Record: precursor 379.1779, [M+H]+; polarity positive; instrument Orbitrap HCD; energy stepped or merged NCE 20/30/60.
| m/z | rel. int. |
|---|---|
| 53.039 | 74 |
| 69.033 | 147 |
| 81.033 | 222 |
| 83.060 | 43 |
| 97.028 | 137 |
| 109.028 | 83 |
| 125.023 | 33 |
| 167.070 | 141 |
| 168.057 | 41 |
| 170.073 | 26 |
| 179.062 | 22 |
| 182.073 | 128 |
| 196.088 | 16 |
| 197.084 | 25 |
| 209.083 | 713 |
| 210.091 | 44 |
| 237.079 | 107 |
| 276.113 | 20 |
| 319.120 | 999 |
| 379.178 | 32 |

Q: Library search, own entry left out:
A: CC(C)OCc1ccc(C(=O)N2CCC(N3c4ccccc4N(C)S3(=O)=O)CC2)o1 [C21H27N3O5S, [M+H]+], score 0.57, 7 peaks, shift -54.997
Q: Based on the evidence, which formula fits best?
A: C18H23FN4O4
Q: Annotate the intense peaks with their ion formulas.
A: 319.120 C15H16FN4O3+; 237.079 C10H10FN4O2+; 209.083 C9H10FN4O+; 182.073 C8H9FN3O+; 167.070 C9H11O3+; 97.028 C5H5O2+; 81.033 C5H5O+; 69.033 C4H5O+
Q: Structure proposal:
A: c1(COC(C)C)ccc(C(=O)N2CCN(c3nc(C)c(F)c(=O)[nH]3)CC2)o1
